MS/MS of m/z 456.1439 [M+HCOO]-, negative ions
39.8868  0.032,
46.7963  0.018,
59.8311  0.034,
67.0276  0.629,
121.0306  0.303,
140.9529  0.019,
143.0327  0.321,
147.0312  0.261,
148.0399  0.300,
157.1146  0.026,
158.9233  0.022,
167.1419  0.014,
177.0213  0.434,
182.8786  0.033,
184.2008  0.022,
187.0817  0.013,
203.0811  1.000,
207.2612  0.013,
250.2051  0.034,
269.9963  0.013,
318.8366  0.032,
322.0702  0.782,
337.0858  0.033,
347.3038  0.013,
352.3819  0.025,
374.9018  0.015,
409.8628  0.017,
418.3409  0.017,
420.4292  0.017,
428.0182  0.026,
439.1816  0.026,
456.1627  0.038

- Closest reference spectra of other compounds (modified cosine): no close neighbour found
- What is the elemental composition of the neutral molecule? C21H22ClN5O2
- What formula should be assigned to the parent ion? C22H23ClN5O4-
- Assigned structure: Cc1ccc(CNC(=O)NCC(=O)NCc2c(Cl)cccc2-n2ccnc2)cc1
- Instrument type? Bruker timsTOF Pro 2
- CE: 60 eV
- Collision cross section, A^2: 281.8
